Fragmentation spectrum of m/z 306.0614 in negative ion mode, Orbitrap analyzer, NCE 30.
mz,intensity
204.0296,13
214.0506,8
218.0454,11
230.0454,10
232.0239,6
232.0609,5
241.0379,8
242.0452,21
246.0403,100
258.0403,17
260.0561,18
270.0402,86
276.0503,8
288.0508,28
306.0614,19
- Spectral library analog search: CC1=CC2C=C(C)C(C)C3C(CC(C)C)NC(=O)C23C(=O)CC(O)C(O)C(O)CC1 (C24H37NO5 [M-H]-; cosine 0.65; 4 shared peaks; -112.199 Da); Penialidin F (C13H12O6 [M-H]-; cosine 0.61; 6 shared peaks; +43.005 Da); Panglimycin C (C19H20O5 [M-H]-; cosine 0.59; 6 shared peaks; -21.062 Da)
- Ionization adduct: [M-H]-
- Deduce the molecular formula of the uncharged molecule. C14H13NO7
- Annotate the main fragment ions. 288.0508 C14H10NO6-, 270.0402 C14H8NO5-, 260.0561 C13H10NO5-, 258.0403 C13H8NO5-, 246.0403 C12H8NO5-, 242.0452 C13H8NO4-, 218.0454 C11H8NO4-, 204.0296 C10H6NO4-
- Into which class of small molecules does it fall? Quinolines and derivatives / Benzoquinolines
- Identify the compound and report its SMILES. O=C1NC2C(=CC(O)C(O)C2O)c2cc3c(c(O)c21)OCO3
- Substance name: Narciclasine
- Exam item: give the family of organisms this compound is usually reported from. Amaryllidaceae
